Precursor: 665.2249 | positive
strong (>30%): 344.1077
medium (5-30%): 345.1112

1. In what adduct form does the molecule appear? [2M+Na]+
2. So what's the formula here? C17H17F2NO3
3. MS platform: Bruker timsTOF Pro 2
4. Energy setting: 20/40/60 eV combined
5. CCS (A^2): 246.1
